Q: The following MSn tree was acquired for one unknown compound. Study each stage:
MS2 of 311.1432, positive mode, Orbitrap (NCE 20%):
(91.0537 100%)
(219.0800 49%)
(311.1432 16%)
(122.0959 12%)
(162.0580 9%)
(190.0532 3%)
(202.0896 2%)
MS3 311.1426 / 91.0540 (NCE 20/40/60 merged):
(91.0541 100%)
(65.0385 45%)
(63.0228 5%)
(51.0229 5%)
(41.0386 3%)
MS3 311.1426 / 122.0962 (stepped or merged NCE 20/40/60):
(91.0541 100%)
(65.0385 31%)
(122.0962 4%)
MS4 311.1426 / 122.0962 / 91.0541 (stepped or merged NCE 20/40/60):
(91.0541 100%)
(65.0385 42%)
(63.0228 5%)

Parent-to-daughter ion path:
C15H23N2O3S+, minus C8H16N2O3S gives C7H7+
C15H23N2O3S+, minus C7H11NO3S gives C8H12N+, minus CH5N gives C7H7+
Adduct	[M+H]+
Formula	C15H22N2O3S
Smiles	CN(Cc1ccccc1)C(=O)C1CCN(S(C)(=O)=O)CC1
